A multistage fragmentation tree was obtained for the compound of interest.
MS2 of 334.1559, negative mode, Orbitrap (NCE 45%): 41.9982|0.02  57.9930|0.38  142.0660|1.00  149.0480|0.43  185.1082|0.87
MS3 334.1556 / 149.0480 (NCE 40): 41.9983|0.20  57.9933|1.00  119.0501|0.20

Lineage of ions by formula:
C20H20N3O2-, minus C12H13N2 gives C8H7NO2-
adduct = [M-H]-
formula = C20H21N3O2
class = Organoheterocyclic compounds > Indoles and derivatives > N-alkylindoles
name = Tubastatin A
smiles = CN1CCc2c(c3ccccc3n2Cc2ccc(C(=O)NO)cc2)C1
